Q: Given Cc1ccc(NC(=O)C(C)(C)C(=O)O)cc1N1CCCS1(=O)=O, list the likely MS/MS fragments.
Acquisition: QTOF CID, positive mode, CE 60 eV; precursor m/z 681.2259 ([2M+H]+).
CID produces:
227.085 = 100.0 = C10H15N2O2S+
231.113 = 52.6 = C13H15N2O2+
135.093 = 8.3 = C8H11N2+
229.087 = 2.9
216.089 = 2.5
163.121 = 2.1 = C10H15N2+
203.119 = 2.1 = C12H15N2O+
